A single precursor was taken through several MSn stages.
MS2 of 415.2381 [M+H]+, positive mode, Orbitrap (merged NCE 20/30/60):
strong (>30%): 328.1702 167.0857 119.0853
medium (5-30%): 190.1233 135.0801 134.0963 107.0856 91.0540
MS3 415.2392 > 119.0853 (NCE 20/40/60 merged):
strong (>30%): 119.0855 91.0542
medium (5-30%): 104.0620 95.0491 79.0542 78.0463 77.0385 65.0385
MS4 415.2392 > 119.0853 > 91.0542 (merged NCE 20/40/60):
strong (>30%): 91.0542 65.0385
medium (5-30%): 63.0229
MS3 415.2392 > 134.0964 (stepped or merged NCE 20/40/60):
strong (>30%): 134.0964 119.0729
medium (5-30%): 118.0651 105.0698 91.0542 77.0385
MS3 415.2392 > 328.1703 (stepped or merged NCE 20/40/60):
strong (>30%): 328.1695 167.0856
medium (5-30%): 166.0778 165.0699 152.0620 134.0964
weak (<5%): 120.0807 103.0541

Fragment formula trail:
C27H31N2O2+ -(C18H20N2O2)-> C9H11+ -(C2H4)-> C7H7+
C27H31N2O2+ -(C18H19NO2)-> C9H12N+
C27H31N2O2+ -(C4H9NO)-> C23H22NO+
{"formula": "C27H30N2O2", "class": "Benzene and substituted derivatives / Diphenylmethanes", "smiles": "c1(C(C(=O)N(C)C(CN2CCC(O)C2)c2ccccc2)c2ccccc2)ccccc1", "name": "Asimadoline"}
